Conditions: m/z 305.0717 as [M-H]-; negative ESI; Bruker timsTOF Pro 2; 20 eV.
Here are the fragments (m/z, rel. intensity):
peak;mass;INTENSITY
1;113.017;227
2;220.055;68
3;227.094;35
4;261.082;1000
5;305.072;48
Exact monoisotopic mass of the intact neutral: 306.0787
Elemental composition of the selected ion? C13H13N4O3S-
Peak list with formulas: 261.082 C12H13N4OS-, 113.017 C4H5N2S-
Fragment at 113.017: C4H5N2S-
Losses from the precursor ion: CO2 (carbon dioxide) to 261.082
Composition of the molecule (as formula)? C13H14N4O3S
Rings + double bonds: 9
Functional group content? carboxylic acid; amide; pyrazole; thiazole
In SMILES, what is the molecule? O=C(O)c1csc(CNC(=O)c2cnn3c2CCCC3)n1
